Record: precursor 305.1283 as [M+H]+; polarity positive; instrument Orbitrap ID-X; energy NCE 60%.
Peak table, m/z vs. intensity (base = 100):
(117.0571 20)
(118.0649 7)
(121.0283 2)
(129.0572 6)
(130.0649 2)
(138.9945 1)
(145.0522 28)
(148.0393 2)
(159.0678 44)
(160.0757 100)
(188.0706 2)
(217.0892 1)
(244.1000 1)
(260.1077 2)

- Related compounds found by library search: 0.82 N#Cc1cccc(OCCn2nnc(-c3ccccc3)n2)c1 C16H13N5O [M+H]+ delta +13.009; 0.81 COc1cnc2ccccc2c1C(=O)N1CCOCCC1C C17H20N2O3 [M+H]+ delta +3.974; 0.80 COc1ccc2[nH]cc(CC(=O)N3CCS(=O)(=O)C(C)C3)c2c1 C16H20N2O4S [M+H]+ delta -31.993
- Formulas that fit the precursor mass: C19H16N2O2 (-0.5 ppm), C12H16N8S (-2.8 ppm), C14H16F4N2O (+3.8 ppm); 21 CHNOPSFCl formulas within 5 ppm
- From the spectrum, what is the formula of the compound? C19H16N2O2
- Compound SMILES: COc1ccc2nccc(C(=O)N3Cc4ccccc4C3)c2c1
